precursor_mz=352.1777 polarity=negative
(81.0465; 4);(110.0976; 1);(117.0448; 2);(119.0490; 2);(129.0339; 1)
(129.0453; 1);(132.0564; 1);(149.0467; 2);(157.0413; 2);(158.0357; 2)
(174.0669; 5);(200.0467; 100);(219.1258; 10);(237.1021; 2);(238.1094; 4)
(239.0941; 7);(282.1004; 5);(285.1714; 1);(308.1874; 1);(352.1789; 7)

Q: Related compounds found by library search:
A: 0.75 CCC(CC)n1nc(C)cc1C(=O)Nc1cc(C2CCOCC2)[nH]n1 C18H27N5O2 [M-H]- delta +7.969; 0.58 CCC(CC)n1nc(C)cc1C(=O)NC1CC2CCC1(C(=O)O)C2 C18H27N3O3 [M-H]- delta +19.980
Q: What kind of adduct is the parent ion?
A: [M-H]-
Q: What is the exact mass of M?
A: 353.1852
Q: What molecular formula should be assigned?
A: C19H23N5O2
Q: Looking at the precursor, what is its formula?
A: C19H22N5O2-
Q: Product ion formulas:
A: 282.1004 C14H12N5O2-, 238.1094 C13H12N5-, 219.1258 C11H15N4O-, 200.0467 C10H6N3O2-, 174.0669 C9H8N3O-
Q: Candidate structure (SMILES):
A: CCC(CC)n1nc(C)cc1-c1nc(CC(=O)Nc2ccccc2)no1
Q: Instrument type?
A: Bruker timsTOF Pro 2
Q: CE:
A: 40 eV
Q: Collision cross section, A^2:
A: 193.4
